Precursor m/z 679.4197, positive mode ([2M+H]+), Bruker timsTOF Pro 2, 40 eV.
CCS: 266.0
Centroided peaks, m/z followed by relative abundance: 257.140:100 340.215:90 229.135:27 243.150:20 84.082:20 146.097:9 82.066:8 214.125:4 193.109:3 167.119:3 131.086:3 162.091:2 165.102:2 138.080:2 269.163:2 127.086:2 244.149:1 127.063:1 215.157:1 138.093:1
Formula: C19H25N5O. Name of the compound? N-benzyl-N-cyclopropyl-5-methyl-1-(piperidin-4-yl)-1H-1,2,3-triazole-4-carboxamide. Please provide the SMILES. c1ccccc1CN(C(=O)c1nnn(C2CCNCC2)c1C)C1CC1.
